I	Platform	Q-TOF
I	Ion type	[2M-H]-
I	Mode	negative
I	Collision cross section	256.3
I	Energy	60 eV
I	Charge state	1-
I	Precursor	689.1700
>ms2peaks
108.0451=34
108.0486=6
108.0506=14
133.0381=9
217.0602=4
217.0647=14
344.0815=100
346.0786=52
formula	C17H16ClN3O3
fragments	344.0815 C17H15ClN3O3-; 108.0451 C6H6NO-
smiles	Cc1cc(=O)[nH]cc1C(=O)NC1CCN(c2ccccc2Cl)C1=O
